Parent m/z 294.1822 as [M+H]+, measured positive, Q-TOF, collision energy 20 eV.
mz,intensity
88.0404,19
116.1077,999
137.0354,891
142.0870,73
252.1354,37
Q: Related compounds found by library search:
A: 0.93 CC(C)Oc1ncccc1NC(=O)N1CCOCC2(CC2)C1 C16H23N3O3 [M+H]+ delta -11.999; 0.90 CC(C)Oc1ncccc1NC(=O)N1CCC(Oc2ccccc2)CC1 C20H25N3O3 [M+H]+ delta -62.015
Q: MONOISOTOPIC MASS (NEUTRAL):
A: 293.1739
Q: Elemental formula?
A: C15H23N3O3
Q: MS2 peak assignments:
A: 252.1354 C12H18N3O3+; 142.0870 C7H12NO2+; 137.0354 C6H5N2O2+; 116.1077 C6H14NO+
Q: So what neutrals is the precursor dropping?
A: C3H6 (propene) to 252.1354
Q: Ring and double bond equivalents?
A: 6
Q: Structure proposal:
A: CCC1COCCN1C(=O)Nc1cccnc1OC(C)C
